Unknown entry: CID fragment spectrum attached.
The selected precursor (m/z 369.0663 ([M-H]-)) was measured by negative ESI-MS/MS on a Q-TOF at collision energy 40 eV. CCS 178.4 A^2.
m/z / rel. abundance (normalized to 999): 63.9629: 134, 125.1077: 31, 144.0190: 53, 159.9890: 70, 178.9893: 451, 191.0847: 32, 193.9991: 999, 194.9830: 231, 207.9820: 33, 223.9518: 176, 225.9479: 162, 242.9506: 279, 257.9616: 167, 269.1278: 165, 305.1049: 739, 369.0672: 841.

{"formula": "C14H18ClF3N2O2S", "smiles": "CCN1CCCC(NS(=O)(=O)c2ccc(Cl)c(C(F)(F)F)c2)C1"}
